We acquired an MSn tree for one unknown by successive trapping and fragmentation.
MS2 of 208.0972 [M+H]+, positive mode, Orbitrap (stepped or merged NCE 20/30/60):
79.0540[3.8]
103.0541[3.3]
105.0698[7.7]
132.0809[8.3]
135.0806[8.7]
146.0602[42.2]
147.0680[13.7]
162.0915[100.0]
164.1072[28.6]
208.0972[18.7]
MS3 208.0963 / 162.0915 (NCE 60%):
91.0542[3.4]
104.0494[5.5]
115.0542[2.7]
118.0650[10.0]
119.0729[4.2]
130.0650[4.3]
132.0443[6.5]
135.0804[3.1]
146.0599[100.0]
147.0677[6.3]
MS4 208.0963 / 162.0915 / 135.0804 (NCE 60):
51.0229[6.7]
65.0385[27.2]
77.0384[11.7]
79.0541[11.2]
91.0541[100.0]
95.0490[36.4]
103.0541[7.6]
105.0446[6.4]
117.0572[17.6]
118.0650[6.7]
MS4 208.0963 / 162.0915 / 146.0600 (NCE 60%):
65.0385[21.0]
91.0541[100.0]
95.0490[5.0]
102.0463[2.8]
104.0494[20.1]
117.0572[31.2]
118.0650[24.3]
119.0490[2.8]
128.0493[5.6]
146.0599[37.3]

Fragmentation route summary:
C11H14NO3+, minus CH2O2 gives C10H12NO+, minus CHN gives C9H11O+
C11H14NO3+, minus CH2O2 gives C10H12NO+, minus CH4 gives C9H8NO+
MolecularFormula:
C11H13NO3
Give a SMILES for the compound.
COc1cccc2c1CCNC2C(=O)O
